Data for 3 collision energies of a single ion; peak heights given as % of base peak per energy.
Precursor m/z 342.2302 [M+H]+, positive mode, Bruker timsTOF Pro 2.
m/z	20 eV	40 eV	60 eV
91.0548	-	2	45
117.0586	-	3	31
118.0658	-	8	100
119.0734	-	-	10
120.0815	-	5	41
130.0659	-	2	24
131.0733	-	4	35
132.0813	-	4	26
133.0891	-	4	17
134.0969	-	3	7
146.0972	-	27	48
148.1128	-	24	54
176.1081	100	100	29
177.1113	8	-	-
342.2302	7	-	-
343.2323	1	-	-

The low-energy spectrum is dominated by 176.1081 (C11H14NO+), the high-energy spectrum by 118.0658 (C8H8N+).
Q: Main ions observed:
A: 176.1081 C11H14NO+, 148.1128 C10H14N+, 146.0972 C10H12N+, 133.0891 C9H11N+, 132.0813 C9H10N+, 131.0733 C9H9N+, 130.0659 C9H8N+, 120.0815 C8H10N+
Q: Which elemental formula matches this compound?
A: C19H27N5O
Q: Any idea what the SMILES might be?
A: CCc1nc2n(n1)CC(NCc1ccccc1N1CCOCC1)CC2
